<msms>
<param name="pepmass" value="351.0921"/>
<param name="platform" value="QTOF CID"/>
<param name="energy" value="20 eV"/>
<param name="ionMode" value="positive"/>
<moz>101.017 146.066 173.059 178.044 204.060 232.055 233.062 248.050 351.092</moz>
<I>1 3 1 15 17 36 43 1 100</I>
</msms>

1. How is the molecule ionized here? [M+H]+
2. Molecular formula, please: C18H14N4O2S
3. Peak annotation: 232.055 C11H10N3OS+; 204.060 C10H10N3S+; 178.044 C8H8N3S+
4. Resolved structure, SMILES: CC(Oc1ccc(C#N)cc1)C(=O)Nc1nc(-c2ccccc2)ns1
